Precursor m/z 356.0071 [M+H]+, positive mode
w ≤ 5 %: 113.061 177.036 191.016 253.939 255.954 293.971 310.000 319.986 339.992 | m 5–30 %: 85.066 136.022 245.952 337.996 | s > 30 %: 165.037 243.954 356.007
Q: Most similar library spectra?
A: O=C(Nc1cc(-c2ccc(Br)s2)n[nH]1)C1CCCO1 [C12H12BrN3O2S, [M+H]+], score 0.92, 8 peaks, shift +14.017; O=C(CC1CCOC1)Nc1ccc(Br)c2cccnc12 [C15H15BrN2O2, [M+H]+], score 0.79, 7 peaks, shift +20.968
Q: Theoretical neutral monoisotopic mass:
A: 354.9990
Q: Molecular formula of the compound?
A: C13H14BrN3O2S
Q: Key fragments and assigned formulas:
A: 337.996 C13H13BrN3OS+, 310.000 C12H13BrN3S+, 243.954 C7H7BrN3S+, 85.066 C5H9O+
Q: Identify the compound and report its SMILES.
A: N(C(=O)C1CCOCC1)c1cc(-c2ccc(Br)s2)n[nH]1
Q: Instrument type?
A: Bruker timsTOF Pro 2
Q: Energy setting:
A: stepped 20/40/60 eV
Q: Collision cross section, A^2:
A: 178.2
